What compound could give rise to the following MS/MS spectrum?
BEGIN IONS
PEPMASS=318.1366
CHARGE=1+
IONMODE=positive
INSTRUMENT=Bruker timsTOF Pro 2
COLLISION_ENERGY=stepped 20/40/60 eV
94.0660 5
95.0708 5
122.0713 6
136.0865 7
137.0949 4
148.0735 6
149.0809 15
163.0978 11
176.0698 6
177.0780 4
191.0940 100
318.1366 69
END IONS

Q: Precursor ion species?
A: [M+H]+
Q: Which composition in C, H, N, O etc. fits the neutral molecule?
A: C15H16FN5O2
Q: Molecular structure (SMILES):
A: CC1=C(C(=O)Nc2ccc(O)cc2F)C(C)n2ncnc2N1C
